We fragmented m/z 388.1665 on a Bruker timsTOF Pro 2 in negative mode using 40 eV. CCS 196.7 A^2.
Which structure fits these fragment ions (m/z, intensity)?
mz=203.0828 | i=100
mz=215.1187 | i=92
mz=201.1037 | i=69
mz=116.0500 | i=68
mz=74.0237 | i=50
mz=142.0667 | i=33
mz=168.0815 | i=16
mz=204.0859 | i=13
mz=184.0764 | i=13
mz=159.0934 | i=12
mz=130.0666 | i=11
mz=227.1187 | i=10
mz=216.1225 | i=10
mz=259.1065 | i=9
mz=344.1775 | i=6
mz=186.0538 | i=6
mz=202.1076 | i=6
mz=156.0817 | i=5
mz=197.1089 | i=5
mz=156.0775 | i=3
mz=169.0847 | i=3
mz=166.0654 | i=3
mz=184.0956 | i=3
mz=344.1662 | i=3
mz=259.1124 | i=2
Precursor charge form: [M-H]-
Empirical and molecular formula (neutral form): C23H23N3O3
Structure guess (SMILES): O=C(CCCc1c[nH]c2ccccc12)NC(Cc1c[nH]c2ccccc12)C(=O)O
